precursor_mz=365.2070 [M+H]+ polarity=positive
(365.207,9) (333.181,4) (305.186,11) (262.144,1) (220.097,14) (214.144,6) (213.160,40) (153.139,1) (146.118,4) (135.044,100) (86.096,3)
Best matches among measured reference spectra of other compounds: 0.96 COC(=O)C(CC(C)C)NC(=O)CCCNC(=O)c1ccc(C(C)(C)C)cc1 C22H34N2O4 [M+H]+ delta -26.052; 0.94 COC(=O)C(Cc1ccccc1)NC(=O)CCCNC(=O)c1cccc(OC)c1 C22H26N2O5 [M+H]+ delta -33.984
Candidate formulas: C19H28N2O5 (-0.3 ppm), C17H30F2N2O2S (+0.3 ppm), C20H29FN2OS (+3.5 ppm); 22 CHNOPSFCl formulas within 5 ppm
What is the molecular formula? C19H28N2O5
Give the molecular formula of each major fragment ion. 220.097 C12H14NO3+; 213.160 C11H21N2O2+; 135.044 C8H7O2+
Are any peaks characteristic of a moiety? 135.044 = methylenedioxybenzyl or methoxybenzoyl, 86.096 = leucine/isoleucine immonium
Structure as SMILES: COc1ccc(C(=O)NCCCC(=O)NC(CC(C)C)C(=O)OC)cc1
MS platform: Orbitrap ID-X
CE: 20% (normalized)
